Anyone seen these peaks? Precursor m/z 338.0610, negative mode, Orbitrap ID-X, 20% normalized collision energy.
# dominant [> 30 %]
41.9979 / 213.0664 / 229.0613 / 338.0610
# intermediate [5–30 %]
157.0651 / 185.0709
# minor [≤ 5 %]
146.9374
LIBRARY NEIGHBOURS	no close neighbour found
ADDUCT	[M-H]-
NEUTRAL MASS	339.0678
FORMULA	C17H13N3O3S
SMILES	Cc1ccc2c(C)c(C(=O)Nc3nonc3-c3cccs3)oc2c1
